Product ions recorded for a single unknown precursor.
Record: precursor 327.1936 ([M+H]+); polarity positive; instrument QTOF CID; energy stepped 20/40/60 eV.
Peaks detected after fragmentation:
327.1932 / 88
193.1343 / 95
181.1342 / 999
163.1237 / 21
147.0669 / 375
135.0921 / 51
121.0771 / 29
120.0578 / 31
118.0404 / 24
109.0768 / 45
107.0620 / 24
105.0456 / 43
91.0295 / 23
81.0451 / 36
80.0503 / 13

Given [M+H]+, one obtains M = 327.1936 - 1.0073 = 326.1863 Da.
Mass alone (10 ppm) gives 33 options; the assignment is C17H22N6O, error +2.5 ppm, RDBE 10.
Explaining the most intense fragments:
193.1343 C11H17N2O+, loss of C6H6N4
181.1342 C10H17N2O+, loss of C7H6N4
147.0669 C7H7N4+, loss of C10H16N2O
135.0921 C8H11N2+, loss of C9H12N4O
109.0768 C6H9N2+, loss of C11H14N4O
105.0456 C6H5N2+, loss of C11H18N4O
81.0451 C4H5N2+, loss of C13H18N4O
Substructures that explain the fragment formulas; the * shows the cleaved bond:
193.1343 *CC1CCCOC1c1ccnn1CC
181.1342 *C1CCCOC1c1ccnn1CC
147.0669 *CNc1nc(C)cc(C#N)n1
109.0768 *C(*)c1ccnn1CC
Assigned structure CCn1nccc1C1OCCCC1CNc1nc(C)cc(C#N)n1; molecular formula C17H22N6O.
